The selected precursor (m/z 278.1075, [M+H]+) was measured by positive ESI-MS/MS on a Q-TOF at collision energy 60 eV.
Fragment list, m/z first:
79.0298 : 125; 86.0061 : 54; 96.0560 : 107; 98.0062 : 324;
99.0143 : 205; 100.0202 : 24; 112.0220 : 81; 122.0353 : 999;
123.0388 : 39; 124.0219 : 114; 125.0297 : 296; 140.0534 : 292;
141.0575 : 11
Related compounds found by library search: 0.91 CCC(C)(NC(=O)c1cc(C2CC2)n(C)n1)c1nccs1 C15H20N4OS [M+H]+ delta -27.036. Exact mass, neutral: 277.0997. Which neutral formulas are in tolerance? C6H14F3N5O4 (+1.6 ppm), C12H15N5OS (+1.8 ppm), C6H17F2N5O3S (-6.5 ppm), C14H16ClN3O (+7.3 ppm), C14H13F2N3O (-8.8 ppm); 25 CHNOPSFCl formulas within 10 ppm. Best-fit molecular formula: C12H15N5OS. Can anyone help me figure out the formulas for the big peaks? 140.0534 C7H10NS+; 125.0297 C6H7NS+; 124.0219 C6H6NS+; 122.0353 C5H4N3O+; 79.0298 C4H3N2+. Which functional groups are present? urea, thiazole. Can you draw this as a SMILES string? CCC(C)(NC(=O)Nc1cccnn1)c1nccs1.
